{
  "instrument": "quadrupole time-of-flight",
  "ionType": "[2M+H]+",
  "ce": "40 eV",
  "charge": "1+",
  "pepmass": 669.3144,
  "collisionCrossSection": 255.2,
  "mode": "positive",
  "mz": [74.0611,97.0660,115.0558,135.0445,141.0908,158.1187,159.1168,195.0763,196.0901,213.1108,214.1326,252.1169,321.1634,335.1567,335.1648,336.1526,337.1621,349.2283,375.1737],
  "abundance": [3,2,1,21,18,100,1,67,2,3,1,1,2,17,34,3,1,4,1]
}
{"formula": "C17H22N2O5", "groups": "urea; benzene ring", "smiles": "O=C(NCc1ccc2c(c1)OCO2)NC1CCOC2(CCOC2)C1"}
